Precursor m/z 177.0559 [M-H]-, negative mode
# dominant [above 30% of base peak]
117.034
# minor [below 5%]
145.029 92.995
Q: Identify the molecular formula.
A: C10H10O3
Q: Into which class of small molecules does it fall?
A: Cinnamic acids and derivatives / Hydroxycinnamic acids and derivatives
Q: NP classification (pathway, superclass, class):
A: Shikimates and Phenylpropanoids; Phenylpropanoids (C6-C3); Cinnamic acids and derivatives
Q: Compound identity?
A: Methyl 4-hydroxycinnamate
Q: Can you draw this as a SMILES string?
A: COC(=O)C=Cc1ccc(O)cc1
Q: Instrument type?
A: Orbitrap ID-X
Q: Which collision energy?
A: NCE 60
